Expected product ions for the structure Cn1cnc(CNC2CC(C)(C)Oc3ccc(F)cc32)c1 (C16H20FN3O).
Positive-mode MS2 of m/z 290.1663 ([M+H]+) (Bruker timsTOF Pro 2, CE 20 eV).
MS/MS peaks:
95.0608;408 112.0873;156 137.0401;32 179.0874;1000
Ion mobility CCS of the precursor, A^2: 165.3
